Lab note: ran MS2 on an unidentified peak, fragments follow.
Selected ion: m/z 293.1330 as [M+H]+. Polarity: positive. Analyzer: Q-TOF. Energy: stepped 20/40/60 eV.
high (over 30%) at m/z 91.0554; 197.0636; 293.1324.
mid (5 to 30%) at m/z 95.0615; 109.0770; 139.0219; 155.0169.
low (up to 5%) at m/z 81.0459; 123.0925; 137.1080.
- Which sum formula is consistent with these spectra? C15H20N2O2S
- Connectivity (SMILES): CCc1nccn1CCCS(=O)(=O)c1ccc(C)cc1
